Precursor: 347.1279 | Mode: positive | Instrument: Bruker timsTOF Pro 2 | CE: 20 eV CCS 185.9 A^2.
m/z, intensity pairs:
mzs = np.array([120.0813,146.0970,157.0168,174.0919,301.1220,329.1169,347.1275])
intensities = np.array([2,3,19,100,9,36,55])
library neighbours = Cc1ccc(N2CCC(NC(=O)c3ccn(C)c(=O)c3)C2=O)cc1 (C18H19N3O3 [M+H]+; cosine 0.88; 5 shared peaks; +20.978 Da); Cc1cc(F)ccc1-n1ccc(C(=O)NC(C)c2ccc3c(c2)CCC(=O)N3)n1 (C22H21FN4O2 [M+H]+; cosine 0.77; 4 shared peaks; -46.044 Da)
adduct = [M+H]+
formula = C17H19ClN4O2
smiles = Cc1ccc(N2CCC(NC(=O)c3nn(C)c(C)c3Cl)C2=O)cc1
name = 4-chloro-1,5-dimethyl-N-[1-(4-methylphenyl)-2-oxopyrrolidin-3-yl]-1H-pyrazole-3-carboxamide
